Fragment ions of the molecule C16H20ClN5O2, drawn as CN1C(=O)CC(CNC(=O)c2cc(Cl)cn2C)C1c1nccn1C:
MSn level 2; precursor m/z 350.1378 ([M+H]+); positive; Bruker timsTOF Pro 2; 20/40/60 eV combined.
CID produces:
big peaks, >30% at m/z 110.0611	142.0063	350.1393.
mid-size peaks, 5-30% at m/z 83.0617	121.0769	149.0717	180.1141	235.1199.
Ion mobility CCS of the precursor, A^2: 185.5
